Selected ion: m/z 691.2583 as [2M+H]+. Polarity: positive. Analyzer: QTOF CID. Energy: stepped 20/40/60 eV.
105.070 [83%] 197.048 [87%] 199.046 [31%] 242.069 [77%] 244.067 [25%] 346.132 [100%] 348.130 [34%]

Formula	C18H20ClN3O2
Fragments	346.132 C18H21ClN3O2+, 242.069 C10H13ClN3O2+, 197.048 C9H10ClN2O+, 105.070 C8H9+
Rdbe	10
Smiles	CC(=O)Nc1ccc(NCC(=O)NC(C)c2ccccc2)c(Cl)c1
